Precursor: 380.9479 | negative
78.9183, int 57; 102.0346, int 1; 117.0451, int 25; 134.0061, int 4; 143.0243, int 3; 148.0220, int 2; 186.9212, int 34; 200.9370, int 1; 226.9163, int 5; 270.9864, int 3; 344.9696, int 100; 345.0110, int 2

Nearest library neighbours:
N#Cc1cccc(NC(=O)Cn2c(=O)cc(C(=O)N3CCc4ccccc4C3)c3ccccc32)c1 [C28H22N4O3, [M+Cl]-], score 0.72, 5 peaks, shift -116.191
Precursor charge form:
[M+Cl]-
Which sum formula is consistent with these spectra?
C15H11BrN2OS
Give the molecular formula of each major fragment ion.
344.9696 C15H10BrN2OS-, 226.9163 C8H4BrOS-, 186.9212 C6H4BrS-, 134.0061 C7H4NS-, 117.0451 C7H5N2-, 78.9183 Br-
Observed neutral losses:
ClH (hydrogen chloride) to 344.9696
Informative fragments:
78.9183 = bromide
Identify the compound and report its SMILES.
N#Cc1ccc(NC(=O)CSc2ccc(Br)cc2)cc1
MS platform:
Orbitrap ID-X, MSn scans merged into one pseudo-MS2
Collision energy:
merged NCE 15/20/40/60
